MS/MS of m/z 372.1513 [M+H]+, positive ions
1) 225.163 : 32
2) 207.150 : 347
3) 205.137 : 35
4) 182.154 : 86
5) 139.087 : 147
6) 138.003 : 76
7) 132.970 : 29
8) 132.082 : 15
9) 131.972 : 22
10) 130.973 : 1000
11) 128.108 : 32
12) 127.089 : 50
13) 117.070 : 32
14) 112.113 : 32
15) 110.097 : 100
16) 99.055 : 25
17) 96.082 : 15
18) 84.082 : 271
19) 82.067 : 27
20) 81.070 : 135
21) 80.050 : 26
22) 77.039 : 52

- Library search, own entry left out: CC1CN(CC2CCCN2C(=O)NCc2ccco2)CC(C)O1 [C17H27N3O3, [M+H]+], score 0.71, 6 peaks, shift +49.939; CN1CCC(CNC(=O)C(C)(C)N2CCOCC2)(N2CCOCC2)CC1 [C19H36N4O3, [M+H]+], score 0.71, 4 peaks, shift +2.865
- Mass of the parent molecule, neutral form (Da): 371.1434
- Chemical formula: C17H26ClN3O2S
- Substructure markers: 84.082 = tetrahydropyridinium (piperidine type)
- Please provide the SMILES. O=C(NCc1ccc(Cl)s1)NC1CCN(C2CCCCC2O)CC1
- Which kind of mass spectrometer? Bruker timsTOF Pro 2
- CE: 60 eV
- CCS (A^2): 187.0
